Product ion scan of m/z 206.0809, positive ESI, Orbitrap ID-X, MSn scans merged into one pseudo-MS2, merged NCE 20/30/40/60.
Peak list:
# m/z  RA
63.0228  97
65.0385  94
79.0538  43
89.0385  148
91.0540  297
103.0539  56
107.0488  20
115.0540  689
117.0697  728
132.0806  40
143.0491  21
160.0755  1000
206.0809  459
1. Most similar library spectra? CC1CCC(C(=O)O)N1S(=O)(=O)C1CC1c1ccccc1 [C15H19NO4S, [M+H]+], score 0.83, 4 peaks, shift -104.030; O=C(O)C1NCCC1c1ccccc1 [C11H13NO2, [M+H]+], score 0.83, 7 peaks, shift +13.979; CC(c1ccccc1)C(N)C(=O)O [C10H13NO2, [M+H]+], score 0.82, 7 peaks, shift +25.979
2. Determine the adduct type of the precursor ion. [M+H]+
3. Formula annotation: C11H11NO3
4. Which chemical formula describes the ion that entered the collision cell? C11H12NO3+
5. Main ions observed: 160.0755 C10H10NO+, 117.0697 C9H9+, 115.0540 C9H7+, 91.0540 C7H7+, 89.0385 C7H5+
6. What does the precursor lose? CH2O2 (formic acid (or H2O + CO)) to 160.0755
7. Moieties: carboxylic acid; lactam; benzene ring
8. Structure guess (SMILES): O=C1CC(C(=O)O)(c2ccccc2)CN1
